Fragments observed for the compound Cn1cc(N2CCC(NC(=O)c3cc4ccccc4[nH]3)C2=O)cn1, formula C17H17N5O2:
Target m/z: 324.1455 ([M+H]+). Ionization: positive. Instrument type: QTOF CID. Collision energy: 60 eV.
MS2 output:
80.0495  2 / 89.0389  100 / 95.0598  3 C5H7N2+ / 107.0489  3 / 108.0556  3 C5H6N3+ / 110.0712  12 C5H8N3+ / 116.0501  71 C8H6N+ / 136.0511  2 C6H6N3O+ / 142.0666  2 / 144.0448  66 C9H6NO+.
